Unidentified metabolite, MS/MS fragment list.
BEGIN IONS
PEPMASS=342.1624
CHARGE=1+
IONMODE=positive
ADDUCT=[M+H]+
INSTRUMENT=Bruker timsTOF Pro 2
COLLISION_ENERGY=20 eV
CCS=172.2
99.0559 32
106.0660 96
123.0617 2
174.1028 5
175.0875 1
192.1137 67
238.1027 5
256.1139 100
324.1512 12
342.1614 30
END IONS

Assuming [M+H]+, what neutral mass results? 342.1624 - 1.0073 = 341.1551 Da.
Of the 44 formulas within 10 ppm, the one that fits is C19H20FN3O2 (+3.4 ppm, RDBE 11).
Fragment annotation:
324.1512 C19H19FN3O+, loss of water (H2O)
256.1139 C16H15FNO+, loss of C3H6N2O
238.1027 C16H13FN+, loss of C3H8N2O2
174.1028 C10H12N3+, loss of C9H9FO2
99.0559 C4H7N2O+, loss of C15H14FNO
Fragment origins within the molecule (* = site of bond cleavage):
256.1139 *Cc1ccccc1NC(=O)CCc1cccc(F)c1
99.0559 *CN1CCNC1=O
We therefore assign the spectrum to O=C(CCc1cccc(F)c1)Nc1ccccc1CN1CCNC1=O, a compound of formula C19H20FN3O2.
